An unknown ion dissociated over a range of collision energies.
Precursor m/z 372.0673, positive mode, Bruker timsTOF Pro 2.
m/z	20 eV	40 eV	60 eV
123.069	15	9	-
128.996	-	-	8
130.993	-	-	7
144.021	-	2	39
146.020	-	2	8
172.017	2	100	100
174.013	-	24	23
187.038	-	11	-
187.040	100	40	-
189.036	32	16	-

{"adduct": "[M+H]+", "fragments": "172.017 C7H7ClNO2+, 144.021 C6H7ClNO+, 123.069 C7H9NO+", "formula": "C16H18ClNO5S", "smiles": "COc1cc(NS(=O)(=O)c2cc(C)ccc2OC)c(OC)cc1Cl", "name": "N-(4-chloro-2,5-dimethoxyphenyl)-2-methoxy-5-methylbenzene-1-sulfonamide"}
